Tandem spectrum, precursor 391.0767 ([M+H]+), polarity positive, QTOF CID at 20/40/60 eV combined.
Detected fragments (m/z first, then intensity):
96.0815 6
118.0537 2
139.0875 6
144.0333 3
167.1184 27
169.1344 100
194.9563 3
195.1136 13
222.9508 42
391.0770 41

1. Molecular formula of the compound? C17H19BrN4O2
2. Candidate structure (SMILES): C1CN(C(=O)c2c[nH]c3ncc(Br)cc23)CCC12CCN(C)C2=O
3. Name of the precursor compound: 8-{5-bromo-1H-pyrrolo[2,3-b]pyridine-3-carbonyl}-2-methyl-2,8-diazaspiro[4.5]decan-1-one
